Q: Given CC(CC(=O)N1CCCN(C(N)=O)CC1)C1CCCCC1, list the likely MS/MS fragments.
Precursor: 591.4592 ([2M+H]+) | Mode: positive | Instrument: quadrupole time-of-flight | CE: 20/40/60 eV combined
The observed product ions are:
Peak m/z: 101.108; 127.087; 135.117; 144.114; 253.228; 279.206; 296.234
Height: 60; 15; 7; 28; 10; 4; 100
CCS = 240.4
